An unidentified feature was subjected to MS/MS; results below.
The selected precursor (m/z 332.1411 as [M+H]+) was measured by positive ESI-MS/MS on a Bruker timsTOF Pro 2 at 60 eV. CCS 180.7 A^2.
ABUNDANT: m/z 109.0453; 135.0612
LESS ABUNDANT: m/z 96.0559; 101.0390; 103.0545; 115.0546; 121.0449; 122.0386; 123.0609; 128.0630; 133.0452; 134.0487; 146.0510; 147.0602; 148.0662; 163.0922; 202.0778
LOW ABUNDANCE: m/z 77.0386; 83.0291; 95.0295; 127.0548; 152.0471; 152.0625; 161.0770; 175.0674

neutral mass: 331.1332
diagnostic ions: 109.0453 = fluorobenzyl
formula: C17H18FN3O3
rdbe: 10
groups: carboxylic acid, amide, benzene ring, pyrazole, aryl fluoride
smiles: CC1(C)CC1(C(=O)Nc1ccn(CC(=O)O)n1)c1ccc(F)cc1
